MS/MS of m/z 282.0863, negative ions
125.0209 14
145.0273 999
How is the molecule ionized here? [M-H]-. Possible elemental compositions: C8H18N3O6P (+0.9 ppm), C13H12F3N3O (+1.2 ppm), C12H23Cl2NS (+2.7 ppm); 28 CHNOPSFCl formulas within 10 ppm. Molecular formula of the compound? C13H12F3N3O. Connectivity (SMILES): Cc1cc(NC(=O)c2ccccc2C(F)(F)F)n(C)n1. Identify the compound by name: N-(1,3-dimethyl-1H-pyrazol-5-yl)-2-(trifluoromethyl)benzamide. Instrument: Bruker timsTOF Pro 2. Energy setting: 40 eV. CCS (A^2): 160.7.
